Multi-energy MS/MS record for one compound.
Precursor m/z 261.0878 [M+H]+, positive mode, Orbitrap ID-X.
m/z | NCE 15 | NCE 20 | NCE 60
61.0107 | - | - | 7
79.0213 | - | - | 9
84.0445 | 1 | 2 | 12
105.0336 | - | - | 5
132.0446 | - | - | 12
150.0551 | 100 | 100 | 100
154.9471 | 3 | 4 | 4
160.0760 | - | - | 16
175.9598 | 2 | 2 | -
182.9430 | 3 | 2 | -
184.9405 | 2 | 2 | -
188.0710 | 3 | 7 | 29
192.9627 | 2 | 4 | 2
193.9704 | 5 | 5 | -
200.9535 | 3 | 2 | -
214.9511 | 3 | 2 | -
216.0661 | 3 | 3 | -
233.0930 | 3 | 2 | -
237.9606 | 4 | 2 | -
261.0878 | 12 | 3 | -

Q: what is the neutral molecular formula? C13H12N2O4
Annotated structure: C1(=O)CCC(N2Cc3cc(O)ccc3C2=O)C(=O)N1
